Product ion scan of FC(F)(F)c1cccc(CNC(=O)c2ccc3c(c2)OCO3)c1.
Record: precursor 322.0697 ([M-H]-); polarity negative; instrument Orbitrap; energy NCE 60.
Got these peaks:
[
    Mz:41.9981 | i:6.1 | assignment:CNO-
    Mz:65.0027 | i:12.6
    Mz:91.0183 | i:100.0 | assignment:C6H3O-
    Mz:93.0340 | i:16.9 | assignment:C6H5O-
    Mz:109.0289 | i:14.7 | assignment:C6H5O2-
    Mz:114.0009 | i:4.8
    Mz:121.0288 | i:10.1 | assignment:C7H5O2-
    Mz:145.0263 | i:35.5 | assignment:C7H4F3-
    Mz:180.0260 | i:6.2
]
